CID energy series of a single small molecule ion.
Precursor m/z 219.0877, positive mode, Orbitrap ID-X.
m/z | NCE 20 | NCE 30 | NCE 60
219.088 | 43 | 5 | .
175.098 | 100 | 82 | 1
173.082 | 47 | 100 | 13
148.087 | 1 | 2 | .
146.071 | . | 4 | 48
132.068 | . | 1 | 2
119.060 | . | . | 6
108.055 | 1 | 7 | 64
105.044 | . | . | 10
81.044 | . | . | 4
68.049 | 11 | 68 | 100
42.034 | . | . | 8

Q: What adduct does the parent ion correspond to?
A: [M+H]+
Q: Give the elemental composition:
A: C10H10N4O2
Q: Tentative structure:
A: Cc1cnc(-c2ccn(C)n2)nc1C(=O)O
